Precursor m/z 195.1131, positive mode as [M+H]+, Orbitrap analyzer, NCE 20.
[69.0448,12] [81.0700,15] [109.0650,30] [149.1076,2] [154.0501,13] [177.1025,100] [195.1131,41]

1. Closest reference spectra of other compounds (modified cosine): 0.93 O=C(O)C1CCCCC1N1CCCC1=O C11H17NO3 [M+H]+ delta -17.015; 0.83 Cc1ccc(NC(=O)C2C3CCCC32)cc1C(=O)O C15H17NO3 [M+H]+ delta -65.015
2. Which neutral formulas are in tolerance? C10H14N2O2 (+1.5 ppm), C7H15FN2O3 (-4.4 ppm)
3. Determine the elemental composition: C10H14N2O2
4. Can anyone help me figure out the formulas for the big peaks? 177.1025 C10H13N2O+; 109.0650 C7H9O+; 81.0700 C6H9+; 69.0448 C3H5N2+
5. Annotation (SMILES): C1CCCC(C(=O)O)C1n1cccn1
